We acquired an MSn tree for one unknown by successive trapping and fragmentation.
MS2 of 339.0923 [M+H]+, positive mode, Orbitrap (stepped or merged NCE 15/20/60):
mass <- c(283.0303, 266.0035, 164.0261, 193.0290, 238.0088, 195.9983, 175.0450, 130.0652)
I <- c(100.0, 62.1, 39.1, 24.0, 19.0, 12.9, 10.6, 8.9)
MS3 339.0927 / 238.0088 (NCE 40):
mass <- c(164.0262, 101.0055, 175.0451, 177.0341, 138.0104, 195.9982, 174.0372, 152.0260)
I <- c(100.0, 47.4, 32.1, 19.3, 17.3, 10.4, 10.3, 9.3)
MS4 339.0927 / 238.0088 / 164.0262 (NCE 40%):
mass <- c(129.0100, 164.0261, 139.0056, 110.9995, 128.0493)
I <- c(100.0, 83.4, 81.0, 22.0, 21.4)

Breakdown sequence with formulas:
C16H20ClN2O2S+, minus C5H11NO gives C11H9ClNOS+, minus C2H2OS gives C9H7ClN+
{"formula": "C16H19ClN2O2S", "smiles": "CC(C)(C)NC(=O)CSCc1cc(-c2ccc(Cl)cc2)no1"}
